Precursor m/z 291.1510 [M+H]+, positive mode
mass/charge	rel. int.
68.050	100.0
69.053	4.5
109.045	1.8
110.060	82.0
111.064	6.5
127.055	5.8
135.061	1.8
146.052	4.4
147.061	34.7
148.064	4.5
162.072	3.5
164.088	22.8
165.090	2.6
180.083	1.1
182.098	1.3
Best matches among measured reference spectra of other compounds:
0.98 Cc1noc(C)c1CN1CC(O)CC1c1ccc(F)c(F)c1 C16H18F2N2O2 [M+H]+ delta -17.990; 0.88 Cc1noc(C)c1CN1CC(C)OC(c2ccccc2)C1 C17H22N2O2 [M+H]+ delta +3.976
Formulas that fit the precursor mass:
C18H23ClO (-0.1 ppm), C16H19FN2O2 (+2.3 ppm), C14H24FO3P (-3.4 ppm), C13H23ClF4 (+4.4 ppm), C11H19F5N2O (+6.8 ppm); 19 CHNOPSFCl formulas within 10 ppm
Formula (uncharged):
C16H19FN2O2
Any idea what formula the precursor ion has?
C16H20FN2O2+
Which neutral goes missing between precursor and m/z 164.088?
C6H9NO2
Annotation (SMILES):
Cc1noc(C)c1CN1CC(O)CC1c1ccc(F)cc1
MS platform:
Bruker timsTOF Pro 2
Collision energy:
40 eV
CCS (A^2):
165.2
